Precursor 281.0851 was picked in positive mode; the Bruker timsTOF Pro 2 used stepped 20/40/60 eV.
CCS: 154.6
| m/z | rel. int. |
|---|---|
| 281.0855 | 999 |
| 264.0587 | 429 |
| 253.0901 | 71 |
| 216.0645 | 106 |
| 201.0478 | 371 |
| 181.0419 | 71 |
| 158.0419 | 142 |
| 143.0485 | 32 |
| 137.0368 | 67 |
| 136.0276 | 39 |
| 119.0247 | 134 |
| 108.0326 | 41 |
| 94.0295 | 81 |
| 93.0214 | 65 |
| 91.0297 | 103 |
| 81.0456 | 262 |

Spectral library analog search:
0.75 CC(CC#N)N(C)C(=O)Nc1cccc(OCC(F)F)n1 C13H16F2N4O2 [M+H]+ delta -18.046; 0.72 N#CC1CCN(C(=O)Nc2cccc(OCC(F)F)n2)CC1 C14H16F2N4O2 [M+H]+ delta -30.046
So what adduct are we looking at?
[M+H]+
Top-ranked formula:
C12H10F2N4O2
Best-matching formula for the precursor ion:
C12H11F2N4O2+
MS2 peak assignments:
264.0587 C12H8F2N3O2+; 201.0478 C8H7F2N2O2+; 158.0419 C7H6F2NO+
Any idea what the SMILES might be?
O=C(Nc1cccc(OCC(F)F)n1)c1ccnnc1
